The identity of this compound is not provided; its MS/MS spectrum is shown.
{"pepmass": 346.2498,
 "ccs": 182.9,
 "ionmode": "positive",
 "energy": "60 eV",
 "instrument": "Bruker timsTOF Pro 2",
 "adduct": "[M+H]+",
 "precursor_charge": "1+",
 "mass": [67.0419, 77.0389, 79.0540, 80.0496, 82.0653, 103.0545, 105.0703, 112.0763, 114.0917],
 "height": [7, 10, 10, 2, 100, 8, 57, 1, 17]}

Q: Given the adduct [M+H]+, what is the neutral mass? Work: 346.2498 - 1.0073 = 345.2425 Da.
Note: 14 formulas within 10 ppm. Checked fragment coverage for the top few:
C13H31N9S +0.6 ppm, 96%
C20H31N3O2 +2.6 ppm, 100%
C15H29F2N7 -7.9 ppm, 96%
Final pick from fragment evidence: C20H31N3O2, at +2.6 ppm, RDBE 7.
With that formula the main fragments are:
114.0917 C6H12NO+, loss of C14H20N2O
105.0703 C8H9+, loss of C12H23N3O2
82.0653 C5H8N+, loss of C15H24N2O2
79.0540 C6H7+, loss of C14H25N3O2
77.0389 C6H5+, loss of C14H27N3O2; phenyl
Cleavage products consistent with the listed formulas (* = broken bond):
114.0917 *C1CC(OC)CN1C
105.0703 *Cc1ccccc1C
79.0540 *c1ccccc1*
77.0389 *c1ccccc1*
Identity: (2S,4S)-4-methoxy-1-methyl-N-{1-[(2-methylphenyl)methyl]piperidin-4-yl}pyrrolidine-2-carboxamide, C20H31N3O2, structure COC1CC(C(=O)NC2CCN(Cc3ccccc3C)CC2)N(C)C1.
Alternative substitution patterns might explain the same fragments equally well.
